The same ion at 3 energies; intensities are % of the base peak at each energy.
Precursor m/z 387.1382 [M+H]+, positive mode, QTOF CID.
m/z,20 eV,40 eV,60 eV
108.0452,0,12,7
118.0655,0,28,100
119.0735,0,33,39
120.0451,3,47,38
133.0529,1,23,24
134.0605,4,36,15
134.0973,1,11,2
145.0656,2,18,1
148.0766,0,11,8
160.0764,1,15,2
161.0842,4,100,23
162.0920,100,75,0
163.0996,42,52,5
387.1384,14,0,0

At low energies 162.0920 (C10H12NO+) dominates the spectrum; 118.0655 (C8H8N+) does so at high energies.
MolecularFormula: C20H22N2O4S
Name: 1-{5-[(2-ethyl-3,4-dihydro-2H-1,4-benzoxazin-4-yl)sulfonyl]-2,3-dihydro-1H-indol-1-yl}ethan-1-one
Which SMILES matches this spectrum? c1ccc2c(c1)OC(CC)CN2S(=O)(=O)c1ccc2c(c1)CCN2C(C)=O
